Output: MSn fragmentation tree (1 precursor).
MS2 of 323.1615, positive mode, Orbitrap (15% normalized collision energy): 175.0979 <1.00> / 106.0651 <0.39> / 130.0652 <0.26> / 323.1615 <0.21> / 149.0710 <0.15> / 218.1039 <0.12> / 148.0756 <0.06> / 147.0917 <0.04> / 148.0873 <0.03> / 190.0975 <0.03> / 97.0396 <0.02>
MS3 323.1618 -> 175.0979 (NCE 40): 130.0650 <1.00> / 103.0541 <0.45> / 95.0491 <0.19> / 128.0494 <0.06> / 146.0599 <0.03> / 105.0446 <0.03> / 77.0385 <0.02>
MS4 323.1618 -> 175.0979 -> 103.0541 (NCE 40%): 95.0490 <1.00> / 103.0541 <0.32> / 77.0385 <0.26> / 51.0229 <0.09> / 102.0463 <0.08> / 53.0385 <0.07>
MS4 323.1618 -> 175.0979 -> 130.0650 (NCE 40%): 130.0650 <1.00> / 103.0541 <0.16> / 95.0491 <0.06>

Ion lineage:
C17H19N6O+ -(C8H8N2O)-> C9H11N4+ -(H3N3)-> C9H8N+
1. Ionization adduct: [M+H]+
2. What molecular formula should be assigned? C17H18N6O
3. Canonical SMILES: O=C(NCCc1ccncc1)NCc1cn(-c2ccccc2)nn1
